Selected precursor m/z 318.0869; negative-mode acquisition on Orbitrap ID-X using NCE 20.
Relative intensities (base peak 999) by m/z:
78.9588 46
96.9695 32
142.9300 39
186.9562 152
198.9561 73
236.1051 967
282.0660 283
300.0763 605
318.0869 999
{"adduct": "[M-H]-", "formula": "C9H23NO7P2", "precursor_ion": "C9H22NO7P2-", "class": "Organic acids and derivatives > Organic phosphonic acids and derivatives > Bisphosphonates", "smiles": "CCCCCN(C)CCC(O)(P(=O)(O)O)P(=O)(O)O", "name": "Ibandronic Acid"}
